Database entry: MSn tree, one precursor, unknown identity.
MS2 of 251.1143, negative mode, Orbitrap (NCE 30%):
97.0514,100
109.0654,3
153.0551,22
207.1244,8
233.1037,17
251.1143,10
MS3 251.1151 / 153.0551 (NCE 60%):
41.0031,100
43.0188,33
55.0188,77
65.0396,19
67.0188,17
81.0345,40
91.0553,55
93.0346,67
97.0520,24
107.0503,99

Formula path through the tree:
C11H15N4O3-, minus C3H6N4 gives C8H9O3-
1. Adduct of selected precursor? [M-H]-
2. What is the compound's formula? C11H16N4O3
3. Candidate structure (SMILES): Cc1nc(NC(=O)C2CCCC(C(=O)O)C2)n[nH]1
